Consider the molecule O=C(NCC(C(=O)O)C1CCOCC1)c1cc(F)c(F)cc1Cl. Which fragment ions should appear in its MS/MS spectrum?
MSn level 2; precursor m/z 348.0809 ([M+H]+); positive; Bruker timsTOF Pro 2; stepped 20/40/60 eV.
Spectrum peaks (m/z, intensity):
77.0383 = 6 = C6H5+ / 79.0545 = 4 = C6H7+ / 81.0343 = 5 / 81.0699 = 5 = C6H9+ / 93.0700 = 3 = C7H9+ / 95.0495 = 100 = C6H7O+ / 95.0866 = 14 = C7H11+ / 97.0652 = 15 = C6H9O+ / 111.0803 = 7 = C7H11O+ / 121.0657 = 4 / 139.0752 = 79 = C8H11O2+ / 146.9810 = 14 = C6H2ClF2+ / 174.9770 = 91 = C7H2ClF2O+ / 192.0027 = 9 = C7H5ClF2NO+ / 330.0707 = 73 = C15H15ClF2NO3+
